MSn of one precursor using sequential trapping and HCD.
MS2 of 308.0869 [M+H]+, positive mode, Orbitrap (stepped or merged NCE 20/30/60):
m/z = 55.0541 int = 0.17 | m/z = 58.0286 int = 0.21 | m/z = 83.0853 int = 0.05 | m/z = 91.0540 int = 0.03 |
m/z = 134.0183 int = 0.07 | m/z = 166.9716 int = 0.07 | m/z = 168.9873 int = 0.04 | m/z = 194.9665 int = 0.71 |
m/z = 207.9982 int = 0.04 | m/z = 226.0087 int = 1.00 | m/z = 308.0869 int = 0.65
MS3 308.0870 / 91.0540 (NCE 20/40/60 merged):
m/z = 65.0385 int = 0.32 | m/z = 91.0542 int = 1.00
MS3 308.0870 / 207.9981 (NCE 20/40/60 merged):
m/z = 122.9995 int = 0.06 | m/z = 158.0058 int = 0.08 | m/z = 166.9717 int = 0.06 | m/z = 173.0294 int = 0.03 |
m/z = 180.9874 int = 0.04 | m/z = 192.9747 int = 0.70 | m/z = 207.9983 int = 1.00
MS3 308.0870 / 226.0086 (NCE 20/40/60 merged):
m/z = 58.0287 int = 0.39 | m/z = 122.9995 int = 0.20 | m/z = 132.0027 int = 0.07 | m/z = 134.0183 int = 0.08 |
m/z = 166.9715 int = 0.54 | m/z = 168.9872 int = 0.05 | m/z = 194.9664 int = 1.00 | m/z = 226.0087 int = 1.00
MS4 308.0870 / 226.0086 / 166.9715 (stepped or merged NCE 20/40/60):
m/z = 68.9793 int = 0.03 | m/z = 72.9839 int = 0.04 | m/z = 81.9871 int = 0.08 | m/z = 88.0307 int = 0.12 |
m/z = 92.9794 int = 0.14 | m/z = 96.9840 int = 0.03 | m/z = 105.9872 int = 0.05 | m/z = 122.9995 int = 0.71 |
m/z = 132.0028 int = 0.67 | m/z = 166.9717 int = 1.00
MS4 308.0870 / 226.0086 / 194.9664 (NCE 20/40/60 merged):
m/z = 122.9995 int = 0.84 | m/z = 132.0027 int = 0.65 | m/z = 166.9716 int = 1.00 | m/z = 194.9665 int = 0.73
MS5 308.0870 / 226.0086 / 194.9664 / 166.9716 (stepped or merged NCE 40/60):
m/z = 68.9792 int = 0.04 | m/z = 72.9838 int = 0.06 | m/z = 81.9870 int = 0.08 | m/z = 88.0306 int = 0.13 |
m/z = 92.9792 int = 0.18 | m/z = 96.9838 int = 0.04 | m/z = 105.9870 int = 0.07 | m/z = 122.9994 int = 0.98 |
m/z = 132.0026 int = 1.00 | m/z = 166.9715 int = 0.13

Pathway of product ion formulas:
C16H19ClNOS+, minus C6H12O gives C10H7ClNS+
C16H19ClNOS+, minus C6H10 gives C10H9ClNOS+, minus C2H5NO gives C8H4ClS+
C16H19ClNOS+, minus C6H10 gives C10H9ClNOS+, minus CH5N gives C9H4ClOS+, minus CO gives C8H4ClS+
{"formula": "C16H18ClNOS", "smiles": "CN(C(=O)c1sc2ccccc2c1Cl)C1CCCCC1"}
